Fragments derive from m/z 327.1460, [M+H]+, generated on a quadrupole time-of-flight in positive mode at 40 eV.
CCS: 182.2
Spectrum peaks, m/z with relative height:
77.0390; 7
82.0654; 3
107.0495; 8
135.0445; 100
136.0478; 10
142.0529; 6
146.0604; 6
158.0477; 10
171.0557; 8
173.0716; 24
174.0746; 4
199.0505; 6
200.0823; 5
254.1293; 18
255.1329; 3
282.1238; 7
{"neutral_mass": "326.1379", "candidate_formulas": "C14H19FN4O4 (-0.9 ppm), C9H20ClFN8O2 (+1.7 ppm), C17H18N4O3 (+2.6 ppm), C13H26O7S (-3.7 ppm); 45 CHNOPSFCl formulas within 10 ppm", "formula": "C17H18N4O3", "fragments": "254.1293 C15H16N3O+; 173.0716 C10H9N2O+; 158.0477 C9H6N2O+", "smiles": "COc1ccc(-c2nc(C#N)c(N3CCC(C(N)=O)CC3)o2)cc1"}
